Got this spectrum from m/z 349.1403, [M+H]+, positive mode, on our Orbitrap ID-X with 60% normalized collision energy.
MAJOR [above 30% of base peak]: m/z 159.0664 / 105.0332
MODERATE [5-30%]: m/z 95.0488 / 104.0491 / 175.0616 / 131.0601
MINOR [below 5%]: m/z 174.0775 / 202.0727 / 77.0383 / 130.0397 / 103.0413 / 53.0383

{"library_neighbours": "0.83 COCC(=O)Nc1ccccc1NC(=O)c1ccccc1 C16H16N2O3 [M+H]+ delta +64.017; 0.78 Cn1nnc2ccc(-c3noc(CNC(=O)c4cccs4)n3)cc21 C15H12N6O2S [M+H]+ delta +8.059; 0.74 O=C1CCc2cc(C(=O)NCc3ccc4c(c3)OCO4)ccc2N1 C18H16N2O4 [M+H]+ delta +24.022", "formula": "C18H16N6O2", "precursor_ion": "C18H17N6O2+", "fragments": "202.0727 C9H8N5O+, 174.0775 C8H8N5+, 105.0332 C7H5O+, 104.0491 C7H6N+", "smiles": "CC(NC(=O)c1ccccc1)c1nc(-c2ccc3c(c2)nnn3C)no1"}
